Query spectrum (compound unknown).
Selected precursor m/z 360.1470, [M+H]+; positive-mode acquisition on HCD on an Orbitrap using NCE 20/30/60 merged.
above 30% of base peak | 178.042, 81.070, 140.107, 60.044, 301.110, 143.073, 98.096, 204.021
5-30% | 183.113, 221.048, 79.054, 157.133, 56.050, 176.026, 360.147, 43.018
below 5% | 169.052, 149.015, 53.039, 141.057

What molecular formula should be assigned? C19H22ClN3O2. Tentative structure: CC(=O)NC1CCC(NC(=O)c2cc(-c3ccc(Cl)cc3)c[nH]2)CC1.
